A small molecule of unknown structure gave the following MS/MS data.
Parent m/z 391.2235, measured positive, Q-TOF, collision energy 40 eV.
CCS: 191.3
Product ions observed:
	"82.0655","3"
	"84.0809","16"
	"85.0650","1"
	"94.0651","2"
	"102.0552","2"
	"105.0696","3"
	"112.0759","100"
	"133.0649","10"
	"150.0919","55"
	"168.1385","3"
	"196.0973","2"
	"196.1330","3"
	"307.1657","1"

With [M+H]+ as the ion type, we get M = 391.2235 - 1.0073 = 390.2162.
My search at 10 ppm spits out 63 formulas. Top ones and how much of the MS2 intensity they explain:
C14H30N8O3S +0.2 ppm, 100%
C21H30N2O5 +1.9 ppm, 100%
C15H31N6O4P +4.6 ppm, 100%
C14H27FN8O4 +5.9 ppm, 100%
Rather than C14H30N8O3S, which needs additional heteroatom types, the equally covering C21H30N2O5 is selected (+1.9 ppm, RDBE 8).
Fragment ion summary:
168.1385 C10H18NO+, loss of C11H13NO4
150.0919 C9H12NO+, loss of C12H19NO4
133.0649 C9H9O+, loss of C12H22N2O4
112.0759 C6H10NO+, loss of C15H21NO4
84.0809 C5H10N+, loss of C16H21NO5; tetrahydropyridinium (piperidine type)
Annotation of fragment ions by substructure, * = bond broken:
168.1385 *C1CCN(C(=O)C(C)(C)C)CC1
150.0919 *NC(*)(C)COc1ccccc1
133.0649 *C(*)(C)COc1ccccc1
84.0809 *C1CCN(*)CC1
Structure: c1ccc(OCC(C)(NC(=O)C2CCN(C(=O)C(C)(C)C)CC2)C(=O)O)cc1 (C21H30N2O5).
